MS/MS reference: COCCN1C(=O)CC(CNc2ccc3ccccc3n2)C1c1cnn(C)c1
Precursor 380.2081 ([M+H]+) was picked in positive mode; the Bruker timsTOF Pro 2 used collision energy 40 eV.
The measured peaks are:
over 30%: 157.0768. 5 to 30%: 95.0604 121.0763 128.0499 154.0869 204.1136. up to 5%: 133.0767 149.0715 161.0715 192.1135 223.0871 224.1404.
CCS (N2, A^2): 191.2
